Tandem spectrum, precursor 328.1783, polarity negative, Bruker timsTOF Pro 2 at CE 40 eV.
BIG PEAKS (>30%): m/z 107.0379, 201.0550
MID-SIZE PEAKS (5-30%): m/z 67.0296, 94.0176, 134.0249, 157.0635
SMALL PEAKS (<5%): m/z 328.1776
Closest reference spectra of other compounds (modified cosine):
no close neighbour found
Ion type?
[M-H]-
Molecular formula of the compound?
C17H23N5O2
Candidate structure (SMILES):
N(C(=O)c1cnc[nH]1)c1ccc(OCCN2CCN(C)CC2)cc1
Best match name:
N-{4-[2-(4-methylpiperazin-1-yl)ethoxy]phenyl}-1H-imidazole-5-carboxamide
